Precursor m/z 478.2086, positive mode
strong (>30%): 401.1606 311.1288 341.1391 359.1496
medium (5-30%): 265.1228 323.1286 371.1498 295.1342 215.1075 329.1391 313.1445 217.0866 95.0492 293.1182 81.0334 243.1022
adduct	[M+NH4]+
candidate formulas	C18H30F2O11 (-1.8 ppm), C16H30ClFN4O8 (+2.5 ppm), C24H28O9 (+3.1 ppm), C21H32O9S (-4.2 ppm), C16H31Cl2FN6O4 (-4.4 ppm); 125 CHNOPSFCl formulas within 5 ppm
formula	C24H28O9
fragments	401.1606 C22H25O7+; 371.1498 C21H23O6+; 359.1496 C20H23O6+; 341.1391 C20H21O5+; 323.1286 C20H19O4+; 311.1288 C19H19O4+; 295.1342 C19H19O3+; 215.1075 C14H15O2+
np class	Terpenoids > Diterpenoids
groups	ester; lactone; ketone; furan; epoxide
smiles	CC(=O)OCC12C(=O)CC(C)C3(CC(c4ccoc4)OC3=O)C1CCC(OC(C)=O)C21CO1
name	Teucryeminone
instrument	Orbitrap ID-X
collision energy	NCE 20%
